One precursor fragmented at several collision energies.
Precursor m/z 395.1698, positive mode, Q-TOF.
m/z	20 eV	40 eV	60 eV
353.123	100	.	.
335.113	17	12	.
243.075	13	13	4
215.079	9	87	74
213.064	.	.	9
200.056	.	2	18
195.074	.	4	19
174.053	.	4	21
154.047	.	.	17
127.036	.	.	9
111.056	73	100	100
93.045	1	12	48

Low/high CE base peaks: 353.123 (C16H16F3N4O2+) / 111.056 (C5H7N2O+).
Adduct: [M+H]+
Formula: C19H21F3N4O2
Smiles: Cc1nc2c(c(C(F)(F)F)n1)CC(C(=O)Nc1cccnc1OC(C)C)CC2
